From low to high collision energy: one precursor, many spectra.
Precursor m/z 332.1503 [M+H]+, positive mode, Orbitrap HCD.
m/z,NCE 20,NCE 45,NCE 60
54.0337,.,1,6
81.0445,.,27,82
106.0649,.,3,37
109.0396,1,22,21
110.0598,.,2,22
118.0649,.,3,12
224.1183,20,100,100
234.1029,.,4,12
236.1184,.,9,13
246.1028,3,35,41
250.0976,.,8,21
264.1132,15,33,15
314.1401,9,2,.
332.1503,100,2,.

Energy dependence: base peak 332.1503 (C19H18N5O+) at low CE -> 224.1183 (C14H14N3+) at high CE.
Q: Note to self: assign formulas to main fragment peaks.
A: 264.1132 C16H14N3O+, 250.0976 C15H12N3O+, 246.1028 C16H12N3+, 236.1184 C15H14N3+, 234.1029 C15H12N3+, 224.1183 C14H14N3+, 118.0649 C8H8N+, 109.0396 C5H5N2O+
Q: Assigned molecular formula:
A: C19H17N5O
Q: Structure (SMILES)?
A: Cc1cccn2cc(-c3ccccc3NC(=O)Cn3cccn3)nc12
